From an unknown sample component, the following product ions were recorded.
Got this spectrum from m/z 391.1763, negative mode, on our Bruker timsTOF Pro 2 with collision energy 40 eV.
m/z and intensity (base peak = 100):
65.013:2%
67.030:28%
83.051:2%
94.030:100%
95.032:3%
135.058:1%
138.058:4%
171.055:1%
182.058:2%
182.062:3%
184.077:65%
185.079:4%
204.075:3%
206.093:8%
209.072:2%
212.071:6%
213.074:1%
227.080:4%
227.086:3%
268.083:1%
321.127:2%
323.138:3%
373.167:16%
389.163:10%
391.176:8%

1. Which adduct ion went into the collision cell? [M-H]-
2. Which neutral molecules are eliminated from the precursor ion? H2O (water) to 373.167
3. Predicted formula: C22H24N4O3
4. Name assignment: rac-N-[(1R,2R)-2-hydroxy-4-[(1H-pyrazol-1-yl)methyl]cyclopentyl]-4-methyl-3-(pyridin-4-yloxy)benzamide
5. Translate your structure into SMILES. Cc1ccc(C(=O)NC2CC(Cn3cccn3)CC2O)cc1Oc1ccncc1
